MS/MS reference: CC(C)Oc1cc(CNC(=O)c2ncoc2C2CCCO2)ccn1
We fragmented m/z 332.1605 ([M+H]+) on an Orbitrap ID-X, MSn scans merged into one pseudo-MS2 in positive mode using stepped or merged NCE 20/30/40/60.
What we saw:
65.038 (rel. 13)
67.054 (rel. 5)
80.049 (rel. 6)
82.065 (rel. 11)
92.049 (rel. 8)
93.033 (rel. 6)
110.060 (rel. 7)
111.044 (rel. 15)
114.018 (rel. 9)
120.044 (rel. 24)
138.055 (rel. 9)
148.039 (rel. 8)
166.050 (rel. 28)
184.060 (rel. 36)
272.103 (rel. 13)
290.114 (rel. 100)
